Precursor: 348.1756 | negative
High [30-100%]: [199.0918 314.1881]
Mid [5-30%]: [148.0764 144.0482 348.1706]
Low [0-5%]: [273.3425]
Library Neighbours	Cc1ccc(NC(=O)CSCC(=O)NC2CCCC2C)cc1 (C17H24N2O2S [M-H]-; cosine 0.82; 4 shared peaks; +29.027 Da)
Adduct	[M-H]-
Formula	C18H27N3O2S
Fragments	199.0918 C9H15N2OS-; 148.0764 C9H10NO-; 144.0482 C6H10NOS-
Name	N-(1-ethylpiperidin-3-yl)-2-({[(4-methylphenyl)carbamoyl]methyl}sulfanyl)acetamide
Smiles	CCN1CCCC(NC(=O)CSCC(=O)Nc2ccc(C)cc2)C1
Instrument	Bruker timsTOF Pro 2
Collision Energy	20 eV
Ccs	197.1
